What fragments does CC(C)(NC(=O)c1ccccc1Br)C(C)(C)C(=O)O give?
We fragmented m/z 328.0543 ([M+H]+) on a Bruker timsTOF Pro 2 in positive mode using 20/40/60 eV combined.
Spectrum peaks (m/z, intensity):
m/z	intensity	assignment
83.085	7	C6H11+
101.096	8	C6H13O+
154.950	42	C6H4Br+
182.945	100	C7H4BrO+
199.971	81	C7H7BrNO+
240.002	17	C10H11BrNO+
310.044	18	C14H17BrNO2+
